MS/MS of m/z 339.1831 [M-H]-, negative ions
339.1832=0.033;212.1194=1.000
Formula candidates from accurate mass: C19H24N4O2 (+1.3 ppm), C18H28O6 (+5.3 ppm), C12H29FN6S2 (+7.2 ppm); 38 CHNOPSFCl formulas within 10 ppm. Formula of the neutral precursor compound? C19H24N4O2. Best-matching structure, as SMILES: Cc1c(C2CC2)nn(-c2ccccc2)c1NC(=O)NCC1(CO)CC1. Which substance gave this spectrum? 1-(3-cyclopropyl-4-methyl-1-phenyl-1H-pyrazol-5-yl)-3-{[1-(hydroxymethyl)cyclopropyl]methyl}urea. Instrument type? Bruker timsTOF Pro 2. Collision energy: 20 eV. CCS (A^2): 190.8.
